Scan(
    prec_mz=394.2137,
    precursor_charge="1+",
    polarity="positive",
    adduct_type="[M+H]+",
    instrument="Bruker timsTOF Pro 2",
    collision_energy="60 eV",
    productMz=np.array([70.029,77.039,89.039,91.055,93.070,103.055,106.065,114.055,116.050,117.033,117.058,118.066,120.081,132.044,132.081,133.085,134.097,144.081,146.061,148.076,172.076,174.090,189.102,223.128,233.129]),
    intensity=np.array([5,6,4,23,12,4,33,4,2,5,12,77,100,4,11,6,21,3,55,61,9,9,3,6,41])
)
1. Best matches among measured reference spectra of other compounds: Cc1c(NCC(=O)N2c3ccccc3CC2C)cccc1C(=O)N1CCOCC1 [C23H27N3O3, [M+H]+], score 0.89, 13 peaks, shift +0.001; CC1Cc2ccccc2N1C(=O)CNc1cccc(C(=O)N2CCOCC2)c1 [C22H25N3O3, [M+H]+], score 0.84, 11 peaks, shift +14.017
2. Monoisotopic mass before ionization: 393.2052
3. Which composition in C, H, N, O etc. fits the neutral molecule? C23H27N3O3
4. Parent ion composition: C23H28N3O3+
5. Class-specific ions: 91.055 = benzyl/tropylium
6. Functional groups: amide, aniline nitrogen, benzene ring, morpholine
7. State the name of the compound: 2-{[2-methyl-5-(morpholine-4-carbonyl)phenyl]amino}-1-(1,2,3,4-tetrahydroquinolin-1-yl)ethan-1-one
8. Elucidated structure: Cc1ccc(C(=O)N2CCOCC2)cc1NCC(=O)N1CCCc2ccccc21
